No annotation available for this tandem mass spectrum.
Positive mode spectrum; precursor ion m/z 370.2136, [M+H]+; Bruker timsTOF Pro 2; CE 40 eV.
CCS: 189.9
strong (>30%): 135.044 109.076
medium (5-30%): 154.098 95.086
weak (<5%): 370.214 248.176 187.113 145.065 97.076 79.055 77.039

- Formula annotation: C21H27N3O3
- Compound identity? N-{[1-(1,3-dioxaindan-5-yl)cyclohexyl]methyl}-2-(3,5-dimethyl-1H-pyrazol-1-yl)acetamide
- SMILES: Cc1cc(C)n(CC(=O)NCC2(c3ccc4c(c3)OCO4)CCCCC2)n1
